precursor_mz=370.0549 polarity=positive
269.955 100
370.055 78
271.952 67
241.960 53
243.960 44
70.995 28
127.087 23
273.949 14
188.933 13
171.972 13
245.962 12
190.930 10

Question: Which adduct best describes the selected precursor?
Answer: [M+H]+
Question: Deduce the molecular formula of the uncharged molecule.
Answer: C16H17Cl2N3OS
Question: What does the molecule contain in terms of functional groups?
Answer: amide; primary amine; benzene ring; pyrrolidine; thiazole; aryl chloride
Question: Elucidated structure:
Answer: Cc1nc(-c2cc(Cl)ccc2Cl)sc1C(=O)N1CCC(CN)C1
Question: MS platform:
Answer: Bruker timsTOF Pro 2
Question: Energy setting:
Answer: 20/40/60 eV combined
Question: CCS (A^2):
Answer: 192.9
